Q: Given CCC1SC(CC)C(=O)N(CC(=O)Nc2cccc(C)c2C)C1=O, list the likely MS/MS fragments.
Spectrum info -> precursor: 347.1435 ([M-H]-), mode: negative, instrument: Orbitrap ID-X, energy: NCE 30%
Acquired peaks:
• m/z 41.9980 I 2.3
• m/z 137.0475 I 9.4
• m/z 143.0528 I 12.5
• m/z 152.0709 I 27.2
• m/z 166.0865 I 37.3
• m/z 184.0970 I 5.6
• m/z 203.0817 I 22.7
• m/z 277.1006 I 16.7
• m/z 313.1549 I 100.0
